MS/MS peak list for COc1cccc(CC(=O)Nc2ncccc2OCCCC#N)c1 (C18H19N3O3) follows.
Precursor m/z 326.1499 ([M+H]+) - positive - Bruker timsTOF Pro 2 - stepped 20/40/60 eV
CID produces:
77.039; 2 [C6H5+]
91.055; 7 [C7H7+]
93.045; 4 [C5H5N2+]
94.029; 4 [C5H4NO+]
110.048; 13 [C5H6N2O+]
111.056; 31 [C5H7N2O+]
121.065; 26 [C8H9O+]
161.071; 2 [C9H9N2O+]
178.098; 57 [C9H12N3O+]
308.140; 8 [C18H18N3O2+]
326.151; 100 [C18H20N3O3+]
Collision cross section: 173.1
